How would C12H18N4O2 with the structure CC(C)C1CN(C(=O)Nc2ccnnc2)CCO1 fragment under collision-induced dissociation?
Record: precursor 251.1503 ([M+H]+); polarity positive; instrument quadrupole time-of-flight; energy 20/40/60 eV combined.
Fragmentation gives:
70.0299 -- 9 "C3H4NO+"
74.0611 -- 5 "C3H8NO+"
87.0818 -- 2 "C5H11O+"
88.0404 -- 5 "C3H6NO2+"
95.0245 -- 2 "C4H3N2O+"
97.0404 -- 5 "C4H5N2O+"
122.0357 -- 100 "C5H4N3O+"
130.1233 -- 39 "C7H16NO+"
156.1027 -- 15 "C8H14NO2+"
251.1513 -- 20 "C12H19N4O2+"
